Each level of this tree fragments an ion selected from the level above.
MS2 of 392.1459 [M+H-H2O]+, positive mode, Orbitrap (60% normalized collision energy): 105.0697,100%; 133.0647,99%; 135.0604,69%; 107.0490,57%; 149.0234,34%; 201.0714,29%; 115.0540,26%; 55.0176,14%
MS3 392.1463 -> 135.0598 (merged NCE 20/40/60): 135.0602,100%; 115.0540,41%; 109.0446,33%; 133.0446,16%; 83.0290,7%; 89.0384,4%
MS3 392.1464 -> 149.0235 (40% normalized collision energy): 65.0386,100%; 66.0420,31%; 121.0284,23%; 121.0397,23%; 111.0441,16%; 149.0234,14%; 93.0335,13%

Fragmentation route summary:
C24H20F2NO2+ -(C15H12FNO2)-> C9H8F+
Q: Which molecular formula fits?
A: C24H21F2NO3
Q: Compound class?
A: Organoheterocyclic compounds > Lactams > Beta lactams
Q: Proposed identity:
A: Ezetimibe
Q: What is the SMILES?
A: O=C1C(CCC(O)c2ccc(F)cc2)C(c2ccc(O)cc2)N1c1ccc(F)cc1
